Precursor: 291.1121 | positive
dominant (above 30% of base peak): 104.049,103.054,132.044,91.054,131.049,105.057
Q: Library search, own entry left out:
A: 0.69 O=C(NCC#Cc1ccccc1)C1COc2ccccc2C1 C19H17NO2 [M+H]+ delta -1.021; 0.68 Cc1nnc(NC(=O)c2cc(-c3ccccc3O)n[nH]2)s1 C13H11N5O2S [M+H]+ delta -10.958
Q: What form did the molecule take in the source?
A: [M+H-H2O]+
Q: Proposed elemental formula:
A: C18H16N2O3
Q: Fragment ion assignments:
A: 132.044 C8H6NO+; 131.049 C9H7O+; 105.057 C7H7N+; 104.049 C7H6N+; 103.054 C8H7+; 91.054 C7H7+
Q: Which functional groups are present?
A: amide, alcohol, benzene ring, alkyne
Q: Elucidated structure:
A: C#CCOc1ccccc1C=NNC(=O)C(O)c1ccccc1
Q: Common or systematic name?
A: 2-hydroxy-2-phenyl-N'-[2-(2-propynyloxy)benzylidene]acetohydrazide
Q: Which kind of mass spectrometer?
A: Orbitrap ID-X
Q: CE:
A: NCE 60%
